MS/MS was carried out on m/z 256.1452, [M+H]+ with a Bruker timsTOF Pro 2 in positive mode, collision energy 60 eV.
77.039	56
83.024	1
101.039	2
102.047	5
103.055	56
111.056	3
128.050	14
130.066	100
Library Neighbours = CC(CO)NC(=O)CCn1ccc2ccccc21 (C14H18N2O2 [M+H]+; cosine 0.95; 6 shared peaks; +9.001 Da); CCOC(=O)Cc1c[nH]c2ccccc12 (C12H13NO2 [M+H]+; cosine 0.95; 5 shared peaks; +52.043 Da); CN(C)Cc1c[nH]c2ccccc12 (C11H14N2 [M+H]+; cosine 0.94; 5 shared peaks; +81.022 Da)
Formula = C15H17N3O
Fragments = 130.066 C9H8N+; 128.050 C9H6N+; 77.039 C6H5+
Smiles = CN(CCC#N)C(=O)CCn1ccc2ccccc21
